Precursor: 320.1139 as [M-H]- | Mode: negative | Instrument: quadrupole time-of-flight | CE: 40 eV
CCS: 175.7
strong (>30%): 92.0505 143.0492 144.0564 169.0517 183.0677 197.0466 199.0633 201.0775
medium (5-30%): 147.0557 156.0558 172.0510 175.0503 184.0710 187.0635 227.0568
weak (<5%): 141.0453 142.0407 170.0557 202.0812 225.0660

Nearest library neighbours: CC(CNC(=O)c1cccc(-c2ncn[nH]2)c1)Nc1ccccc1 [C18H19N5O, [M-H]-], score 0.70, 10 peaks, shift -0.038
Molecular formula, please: C17H15N5O2
Proposed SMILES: O=C(CNC(=O)c1cccc(-c2ncn[nH]2)c1)Nc1ccccc1
